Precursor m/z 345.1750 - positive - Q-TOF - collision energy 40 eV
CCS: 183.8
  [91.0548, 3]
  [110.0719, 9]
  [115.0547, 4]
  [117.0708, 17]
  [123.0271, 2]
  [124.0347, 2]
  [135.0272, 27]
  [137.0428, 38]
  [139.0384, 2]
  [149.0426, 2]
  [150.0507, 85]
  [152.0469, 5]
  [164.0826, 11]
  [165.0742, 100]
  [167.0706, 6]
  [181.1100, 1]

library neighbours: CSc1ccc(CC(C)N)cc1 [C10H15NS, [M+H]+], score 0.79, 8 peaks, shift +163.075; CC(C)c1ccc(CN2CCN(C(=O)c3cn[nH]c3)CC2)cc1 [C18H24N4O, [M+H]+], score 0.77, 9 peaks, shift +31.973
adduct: [M+H]+
formula: C18H24N4OS
fragments: 167.0706 C12H9N+
groups: lactam, secondary amine, thioether, benzene ring, pyrazole
smiles: CC(Cc1ccccc1SC)NC1CCN(c2cnn(C)c2)C1=O
